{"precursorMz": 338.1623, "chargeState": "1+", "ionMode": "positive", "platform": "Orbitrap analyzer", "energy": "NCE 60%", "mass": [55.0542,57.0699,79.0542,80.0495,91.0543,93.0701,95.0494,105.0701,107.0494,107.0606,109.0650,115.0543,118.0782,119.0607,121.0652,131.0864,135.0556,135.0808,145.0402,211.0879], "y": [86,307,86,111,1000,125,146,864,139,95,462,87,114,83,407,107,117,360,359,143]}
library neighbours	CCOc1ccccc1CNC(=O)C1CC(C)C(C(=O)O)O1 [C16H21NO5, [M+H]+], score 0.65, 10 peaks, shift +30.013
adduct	[M+H]+
neutral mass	337.1539
formula	C18H19N5O2
precursor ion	C18H20N5O2+
fragments	135.0808 C9H11O+, 107.0494 C7H7O+, 105.0701 C8H9+, 95.0494 C6H7O+, 57.0699 C4H9+
diagnostic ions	57.0699 = butyl cation
groups	amide, benzene ring
smiles	CC(C)(C)c1ccc(Oc2nnnn2-c2ccc(C(N)=O)cc2)cc1
